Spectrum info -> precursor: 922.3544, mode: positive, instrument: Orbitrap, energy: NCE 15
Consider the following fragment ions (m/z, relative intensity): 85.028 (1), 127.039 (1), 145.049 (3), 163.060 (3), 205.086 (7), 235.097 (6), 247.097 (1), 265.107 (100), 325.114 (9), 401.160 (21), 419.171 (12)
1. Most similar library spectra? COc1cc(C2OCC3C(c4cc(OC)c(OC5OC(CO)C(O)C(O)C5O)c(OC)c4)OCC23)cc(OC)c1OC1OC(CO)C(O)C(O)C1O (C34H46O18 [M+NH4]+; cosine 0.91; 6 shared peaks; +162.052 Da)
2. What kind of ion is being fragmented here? [M+NH4]+
3. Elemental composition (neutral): C40H56O23
4. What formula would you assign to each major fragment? 325.114 C12H21O10+, 145.049 C6H9O4+
5. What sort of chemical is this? Lignans, neolignans and related compounds > Lignan glycosides
6. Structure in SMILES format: COc1cc(C2OCC3C(c4cc(OC)c(OC5OC(COC6OC(CO)C(O)C(O)C6O)C(O)C(O)C5O)c(OC)c4)OCC23)cc(OC)c1OC1OC(CO)C(O)C(O)C1O
